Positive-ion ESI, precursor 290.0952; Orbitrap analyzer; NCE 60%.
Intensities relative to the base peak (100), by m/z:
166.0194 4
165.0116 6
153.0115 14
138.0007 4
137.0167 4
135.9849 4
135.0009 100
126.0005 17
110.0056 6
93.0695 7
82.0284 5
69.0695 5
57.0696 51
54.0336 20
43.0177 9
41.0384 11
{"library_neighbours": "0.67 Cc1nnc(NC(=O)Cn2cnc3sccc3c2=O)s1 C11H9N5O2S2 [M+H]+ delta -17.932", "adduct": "[M+H]+", "candidate_formulas": "C14H15N3O2S (-2.0 ppm), C6H17ClFN7OS (-3.0 ppm), C22H11N (-4.2 ppm); 19 CHNOPSFCl formulas within 5 ppm", "formula": "C14H15N3O2S", "smiles": "CC(C)(C)c1cc(Cn2cnc3sccc3c2=O)no1"}
